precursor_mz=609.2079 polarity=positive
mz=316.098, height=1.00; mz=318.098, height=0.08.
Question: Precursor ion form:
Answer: [2M+Na]+
Question: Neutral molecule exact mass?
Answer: 293.1086
Question: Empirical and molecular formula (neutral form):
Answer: C15H19NO3S
Question: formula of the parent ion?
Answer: C30H38N2NaO6S2+
Question: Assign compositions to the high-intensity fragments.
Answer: 316.098 C15H19NNaO3S+
Question: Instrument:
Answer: Bruker timsTOF Pro 2
Question: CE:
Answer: 40 eV
Question: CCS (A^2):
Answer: 244.1
